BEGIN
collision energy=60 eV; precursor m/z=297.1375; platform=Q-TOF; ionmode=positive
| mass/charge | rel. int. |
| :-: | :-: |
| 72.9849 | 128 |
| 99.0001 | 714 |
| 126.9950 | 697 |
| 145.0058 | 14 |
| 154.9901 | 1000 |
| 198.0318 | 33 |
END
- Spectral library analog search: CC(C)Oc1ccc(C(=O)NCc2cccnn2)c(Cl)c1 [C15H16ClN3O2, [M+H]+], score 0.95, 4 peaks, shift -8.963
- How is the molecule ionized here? [M+H]+
- Give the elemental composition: C15H21ClN2O2
- SMILES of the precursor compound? O=C(NCCN1CCCCCC1)c1cc(O)ccc1Cl
